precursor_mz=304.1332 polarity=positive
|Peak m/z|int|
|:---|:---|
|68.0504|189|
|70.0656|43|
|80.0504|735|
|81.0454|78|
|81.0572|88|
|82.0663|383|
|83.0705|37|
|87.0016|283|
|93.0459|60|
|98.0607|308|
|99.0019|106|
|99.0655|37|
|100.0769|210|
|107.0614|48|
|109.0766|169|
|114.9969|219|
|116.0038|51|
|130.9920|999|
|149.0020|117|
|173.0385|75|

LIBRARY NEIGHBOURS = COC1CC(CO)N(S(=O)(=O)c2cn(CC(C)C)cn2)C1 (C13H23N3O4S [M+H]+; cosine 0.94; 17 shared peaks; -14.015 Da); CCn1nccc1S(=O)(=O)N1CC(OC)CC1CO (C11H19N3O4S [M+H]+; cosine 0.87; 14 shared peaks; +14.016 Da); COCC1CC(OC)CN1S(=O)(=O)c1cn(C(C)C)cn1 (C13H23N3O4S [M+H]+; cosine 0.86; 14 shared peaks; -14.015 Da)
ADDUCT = [M+H]+
CANDIDATE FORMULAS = C20H17NO2 (0.0 ppm), C12H21N3O4S (+2.1 ppm), C10H24ClFN3O2P (-6.4 ppm), C13H22NO5P (+7.8 ppm); 38 CHNOPSFCl formulas within 10 ppm
FORMULA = C12H21N3O4S
FRAGMENTS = 130.9920 C3H3N2O2S+; 98.0607 C5H8NO+; 87.0016 C2H3N2S+; 82.0663 C5H8N+; 80.0504 C5H6N+
RDBE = 4
GROUPS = alcohol, methoxy, sulfonamide, pyrrolidine, imidazole
SMILES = COC1CC(CO)N(S(=O)(=O)c2cn(C(C)C)cn2)C1
INSTRUMENT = Bruker timsTOF Pro 2
COLLISION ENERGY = 60 eV
CCS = 166.6
